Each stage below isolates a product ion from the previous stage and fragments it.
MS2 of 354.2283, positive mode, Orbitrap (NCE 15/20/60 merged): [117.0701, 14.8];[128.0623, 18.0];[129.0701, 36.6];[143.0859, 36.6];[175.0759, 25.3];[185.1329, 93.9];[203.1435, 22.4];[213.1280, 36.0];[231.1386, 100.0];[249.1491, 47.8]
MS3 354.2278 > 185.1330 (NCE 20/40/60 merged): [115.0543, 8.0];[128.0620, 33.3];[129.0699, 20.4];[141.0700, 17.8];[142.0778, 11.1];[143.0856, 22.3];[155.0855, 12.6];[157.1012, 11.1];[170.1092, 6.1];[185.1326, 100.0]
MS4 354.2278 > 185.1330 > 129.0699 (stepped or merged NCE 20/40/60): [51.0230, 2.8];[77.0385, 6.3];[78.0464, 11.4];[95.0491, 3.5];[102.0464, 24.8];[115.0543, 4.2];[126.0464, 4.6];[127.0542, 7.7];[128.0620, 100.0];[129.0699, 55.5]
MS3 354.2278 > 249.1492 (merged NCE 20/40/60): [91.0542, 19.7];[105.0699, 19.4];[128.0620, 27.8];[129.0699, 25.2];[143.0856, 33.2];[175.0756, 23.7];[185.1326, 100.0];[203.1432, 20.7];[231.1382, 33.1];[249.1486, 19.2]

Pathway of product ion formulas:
C19H32NO5+ -(C5H15NO5)-> C14H17+ -(C4H8)-> C10H9+
C19H32NO5+ -(C4H11NO2)-> C15H21O3+
adduct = [M+NH4]+
formula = C19H28O5
class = Prenol lipids / Terpene lactones
np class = Terpenoids > Sesquiterpenoids > Germacrane sesquiterpenoids
smiles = C=C1C(=O)OC2CC(C)=C(C(C)CCCO)C(OC(=O)C(C)C)C12
name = 6-O-Isobutyrylbritannilactone
reported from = Pentanema britannicum, Inula japonica
